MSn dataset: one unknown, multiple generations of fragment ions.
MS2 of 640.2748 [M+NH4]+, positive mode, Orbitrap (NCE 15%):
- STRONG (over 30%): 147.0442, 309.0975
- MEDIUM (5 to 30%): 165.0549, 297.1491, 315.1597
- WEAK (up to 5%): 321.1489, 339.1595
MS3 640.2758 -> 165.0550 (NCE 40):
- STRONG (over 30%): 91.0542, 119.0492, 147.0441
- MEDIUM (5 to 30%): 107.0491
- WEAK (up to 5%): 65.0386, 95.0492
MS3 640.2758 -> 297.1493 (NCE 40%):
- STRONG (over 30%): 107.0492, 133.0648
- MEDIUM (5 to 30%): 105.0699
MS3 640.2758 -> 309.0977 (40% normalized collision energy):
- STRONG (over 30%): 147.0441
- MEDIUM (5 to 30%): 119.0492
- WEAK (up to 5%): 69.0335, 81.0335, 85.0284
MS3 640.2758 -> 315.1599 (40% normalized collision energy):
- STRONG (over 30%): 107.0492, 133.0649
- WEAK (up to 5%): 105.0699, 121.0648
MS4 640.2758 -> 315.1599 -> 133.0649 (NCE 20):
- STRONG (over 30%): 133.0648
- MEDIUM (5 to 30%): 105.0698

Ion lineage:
C34H42NO11+ -(C25H33NO8)-> C9H9O3+
C34H42NO11+ -(C15H21NO8)-> C19H21O3+
C34H42NO11+ -(C19H25NO4)-> C15H17O7+
C34H42NO11+ -(C15H19NO7)-> C19H23O4+ -(C10H14O3)-> C9H9O+
{"formula": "C34H38O11", "class": "Diarylheptanoids / Linear diarylheptanoids", "smiles": "c1cc(O)ccc1CCC(CC(=O)CCc1ccc(O)cc1)OC1OC(COC(=O)C=Cc2ccc(O)cc2)C(O)C(O)C1O"}
